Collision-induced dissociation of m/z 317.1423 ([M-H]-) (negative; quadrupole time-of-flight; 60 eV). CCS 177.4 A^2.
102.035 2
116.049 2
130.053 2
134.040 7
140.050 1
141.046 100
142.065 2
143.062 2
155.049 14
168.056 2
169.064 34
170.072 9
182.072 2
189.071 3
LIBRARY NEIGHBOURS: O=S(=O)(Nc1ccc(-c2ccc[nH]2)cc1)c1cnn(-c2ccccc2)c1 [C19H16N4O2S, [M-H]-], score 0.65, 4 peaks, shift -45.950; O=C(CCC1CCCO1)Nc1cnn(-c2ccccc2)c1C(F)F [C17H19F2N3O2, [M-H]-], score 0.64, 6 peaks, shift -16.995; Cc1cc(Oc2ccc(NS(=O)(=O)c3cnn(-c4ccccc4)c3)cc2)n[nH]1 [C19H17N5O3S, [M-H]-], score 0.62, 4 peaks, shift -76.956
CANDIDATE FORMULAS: C16H19FN4O2 (+1.2 ppm), C10H25Cl2FN6 (-1.9 ppm), C13H23ClF4N2 (+3.1 ppm), C15H24ClFN2O2 (-4.6 ppm), C13H25F3O3S (+6.1 ppm); 38 CHNOPSFCl formulas within 10 ppm
FORMULA: C16H19FN4O2
SMILES: CCC(C(=O)O)N1CCn2c(Cc3ccccc3F)nnc2C1
